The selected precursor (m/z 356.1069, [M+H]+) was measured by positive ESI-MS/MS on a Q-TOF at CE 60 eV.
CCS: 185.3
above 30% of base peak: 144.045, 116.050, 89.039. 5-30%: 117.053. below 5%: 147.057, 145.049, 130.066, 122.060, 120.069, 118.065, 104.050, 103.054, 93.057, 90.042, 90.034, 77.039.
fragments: 144.045 C9H6NO+; 116.050 C8H6N+; 89.039 C7H5+
formula: C18H17N3O3S
groups: amide, aniline nitrogen, nitrile, sulfonamide, benzene ring
smiles: Cc1cc(C#N)ccc1C(=O)Nc1cccc(N2CCCS2(=O)=O)c1
